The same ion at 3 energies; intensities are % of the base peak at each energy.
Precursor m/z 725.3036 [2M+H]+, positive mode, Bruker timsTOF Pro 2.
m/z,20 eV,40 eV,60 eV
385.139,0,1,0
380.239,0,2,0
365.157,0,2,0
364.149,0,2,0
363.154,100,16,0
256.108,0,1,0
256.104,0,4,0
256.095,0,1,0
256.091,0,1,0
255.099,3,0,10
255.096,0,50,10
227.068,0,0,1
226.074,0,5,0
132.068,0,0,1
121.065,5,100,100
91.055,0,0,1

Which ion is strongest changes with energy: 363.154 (C18H23N2O6+) at the low end, 121.065 (C8H9O+) at the high end.
{"fragments": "363.154 C18H23N2O6+, 255.099 C11H15N2O5+, 255.096 C11H15N2O5+, 121.065 C8H9O+", "formula": "C18H22N2O6", "smiles": "COc1ccc(CN2CC(C(=O)N3CCOC(C(=O)O)C3)CC2=O)cc1"}
